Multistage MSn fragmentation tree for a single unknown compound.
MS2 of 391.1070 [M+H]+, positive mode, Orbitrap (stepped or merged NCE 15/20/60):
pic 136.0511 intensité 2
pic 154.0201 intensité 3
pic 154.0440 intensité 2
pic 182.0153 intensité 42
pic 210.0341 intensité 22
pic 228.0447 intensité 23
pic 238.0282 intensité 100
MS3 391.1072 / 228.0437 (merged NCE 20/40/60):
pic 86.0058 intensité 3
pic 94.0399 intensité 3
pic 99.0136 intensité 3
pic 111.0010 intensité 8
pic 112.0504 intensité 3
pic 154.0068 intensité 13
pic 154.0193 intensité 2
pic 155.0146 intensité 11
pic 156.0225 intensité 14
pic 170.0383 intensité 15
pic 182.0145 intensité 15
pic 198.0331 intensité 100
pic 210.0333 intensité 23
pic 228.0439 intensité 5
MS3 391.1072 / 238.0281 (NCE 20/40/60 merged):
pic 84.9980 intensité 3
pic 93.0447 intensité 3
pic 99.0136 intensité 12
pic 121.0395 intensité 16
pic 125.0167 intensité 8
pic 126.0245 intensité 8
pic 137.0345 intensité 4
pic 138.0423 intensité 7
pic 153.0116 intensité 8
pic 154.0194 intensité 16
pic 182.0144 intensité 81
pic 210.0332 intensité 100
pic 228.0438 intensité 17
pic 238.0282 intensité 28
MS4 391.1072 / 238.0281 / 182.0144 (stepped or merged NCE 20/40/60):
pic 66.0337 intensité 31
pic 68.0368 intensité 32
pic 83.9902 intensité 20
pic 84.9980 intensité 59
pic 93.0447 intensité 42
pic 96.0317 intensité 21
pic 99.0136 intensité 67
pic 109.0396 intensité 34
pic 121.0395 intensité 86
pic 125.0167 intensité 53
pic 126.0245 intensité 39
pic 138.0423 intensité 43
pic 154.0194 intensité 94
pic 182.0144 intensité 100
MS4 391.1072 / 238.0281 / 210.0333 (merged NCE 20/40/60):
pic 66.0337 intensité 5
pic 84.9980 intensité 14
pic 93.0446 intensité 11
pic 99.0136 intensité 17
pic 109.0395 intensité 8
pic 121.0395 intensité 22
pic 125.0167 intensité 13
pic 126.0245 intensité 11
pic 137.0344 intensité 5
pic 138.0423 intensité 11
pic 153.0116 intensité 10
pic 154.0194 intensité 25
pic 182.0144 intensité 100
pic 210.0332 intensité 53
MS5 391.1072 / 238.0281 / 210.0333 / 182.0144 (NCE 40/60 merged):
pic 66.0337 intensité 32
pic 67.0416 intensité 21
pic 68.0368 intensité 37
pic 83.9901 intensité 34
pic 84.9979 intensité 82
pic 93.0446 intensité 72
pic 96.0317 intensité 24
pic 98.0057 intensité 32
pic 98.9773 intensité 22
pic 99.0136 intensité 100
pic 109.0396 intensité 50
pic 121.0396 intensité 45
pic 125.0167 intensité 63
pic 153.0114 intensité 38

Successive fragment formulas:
C17H19N4O5S+, minus C8H11NO2 gives C9H8N3O3S+, minus C2H2NO gives C7H6N2O2S+
C17H19N4O5S+, minus C8H11NO2 gives C9H8N3O3S+, minus CO gives C8H8N3O2S+, minus CH2N gives C7H6N2O2S+
Formula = C17H18N4O5S
Smiles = COc1ccc(NC(=O)Cn2ncc3c(c2=O)N(C)C(=O)CS3)c(OC)c1
